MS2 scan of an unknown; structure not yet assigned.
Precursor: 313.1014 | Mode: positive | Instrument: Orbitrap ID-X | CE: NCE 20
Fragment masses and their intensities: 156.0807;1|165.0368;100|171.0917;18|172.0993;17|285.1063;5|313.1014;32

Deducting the [M+H]+ adduct from the precursor gives 313.1014 - 1.0073 = 312.0941 Da.
5 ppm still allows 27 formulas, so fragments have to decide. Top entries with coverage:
C14H17FN2O3S -0.9 ppm, 100%
C8H18FN6O2PS +2.4 ppm, 100%
C8H17ClN6O5 -2.5 ppm, 75%
C15H21O3PS -2.5 ppm, 75%
C17H16N2O2S +2.8 ppm, 100%
Parsimony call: C17H16N2O2S (+2.8 ppm, RDBE 11) beats C14H17FN2O3S, which covers the fragments equally but needs more heteroatom kinds.
Consistent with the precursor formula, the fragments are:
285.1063 C16H17N2OS+, loss of carbon monoxide (CO)
165.0368 C9H9OS+, loss of C8H8N2O
The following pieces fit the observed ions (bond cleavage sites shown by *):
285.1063 *CN(C(=O)c1ccc(SCC)cc1)c1ccccc1N*
165.0368 *C(=O)c1ccc(SCC)cc1
So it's CCSc1ccc(C(=O)N2CC(=O)Nc3ccccc32)cc1, which fits C17H16N2O2S.
